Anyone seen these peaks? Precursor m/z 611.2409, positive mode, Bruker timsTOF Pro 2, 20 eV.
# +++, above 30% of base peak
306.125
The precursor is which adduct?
[2M+H]+
Proposed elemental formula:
C15H16FN3O3
